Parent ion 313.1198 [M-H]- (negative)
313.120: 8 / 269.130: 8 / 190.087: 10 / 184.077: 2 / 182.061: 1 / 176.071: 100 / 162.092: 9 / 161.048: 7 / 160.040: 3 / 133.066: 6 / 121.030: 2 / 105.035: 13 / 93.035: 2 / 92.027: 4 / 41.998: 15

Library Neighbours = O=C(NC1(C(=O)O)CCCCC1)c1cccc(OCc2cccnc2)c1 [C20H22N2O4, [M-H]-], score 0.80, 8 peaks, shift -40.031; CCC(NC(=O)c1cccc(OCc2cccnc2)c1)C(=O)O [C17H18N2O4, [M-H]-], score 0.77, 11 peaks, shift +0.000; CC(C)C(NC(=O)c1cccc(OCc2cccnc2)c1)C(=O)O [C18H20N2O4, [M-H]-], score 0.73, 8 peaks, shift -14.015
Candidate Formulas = C17H18N2O4 (+1.3 ppm), C15H20F2N2OS (+2.0 ppm), C13H25F2O2PS (-3.2 ppm), C11H19N6O3P (+4.6 ppm); 22 CHNOPSFCl formulas within 5 ppm
Formula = C17H18N2O4
Fragments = 190.087 C11H12NO2-; 176.071 C10H10NO2-; 162.092 C10H12NO-; 105.035 C7H5O-; 41.998 CNO-
Groups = carboxylic acid; amide; benzene ring; pyridine
Smiles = c1cc(OCc2cccnc2)cc(C(=O)NC(C)(C)C(=O)O)c1
Instrument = Orbitrap ID-X, MSn scans merged into one pseudo-MS2
Collision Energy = stepped or merged NCE 20/30/40/45/60
